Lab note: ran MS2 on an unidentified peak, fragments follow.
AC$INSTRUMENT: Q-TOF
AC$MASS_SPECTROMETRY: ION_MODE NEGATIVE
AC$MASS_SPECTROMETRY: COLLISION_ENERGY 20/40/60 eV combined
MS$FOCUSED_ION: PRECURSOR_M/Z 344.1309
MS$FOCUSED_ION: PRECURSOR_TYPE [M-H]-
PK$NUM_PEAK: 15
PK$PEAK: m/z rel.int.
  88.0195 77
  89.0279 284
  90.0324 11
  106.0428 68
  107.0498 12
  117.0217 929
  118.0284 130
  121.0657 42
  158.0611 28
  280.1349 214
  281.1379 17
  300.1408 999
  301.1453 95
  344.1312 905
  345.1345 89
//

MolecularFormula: C19H20FNO4. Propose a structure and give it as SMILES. COc1ccccc1CC(C)(C)NC(=O)c1ccc(C(=O)O)cc1F.
